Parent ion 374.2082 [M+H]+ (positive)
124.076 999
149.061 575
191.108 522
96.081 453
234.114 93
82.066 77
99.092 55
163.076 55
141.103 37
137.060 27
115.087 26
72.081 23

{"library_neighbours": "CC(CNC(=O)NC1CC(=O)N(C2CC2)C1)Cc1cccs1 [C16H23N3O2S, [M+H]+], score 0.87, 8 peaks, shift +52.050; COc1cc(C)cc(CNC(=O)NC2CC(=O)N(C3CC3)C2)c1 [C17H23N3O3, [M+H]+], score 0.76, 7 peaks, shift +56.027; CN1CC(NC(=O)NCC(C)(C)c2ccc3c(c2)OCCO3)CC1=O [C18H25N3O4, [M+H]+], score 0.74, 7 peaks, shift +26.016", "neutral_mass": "373.2002", "formula": "C20H27N3O4", "rdbe": "9", "smiles": "CC(C)(CNC(=O)NC1CC(=O)N(C2CC2)C1)c1ccc2c(c1)OCCO2", "instrument": "Bruker timsTOF Pro 2", "collision_energy": "40 eV", "ccs": "183.9"}
